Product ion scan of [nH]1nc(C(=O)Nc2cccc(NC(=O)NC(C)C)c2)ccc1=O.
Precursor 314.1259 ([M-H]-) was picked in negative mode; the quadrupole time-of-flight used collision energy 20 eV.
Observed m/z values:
95.0262 6
229.0728 100
230.0826 3
255.0510 66
256.0620 3
314.1242 29
CCS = 182.3
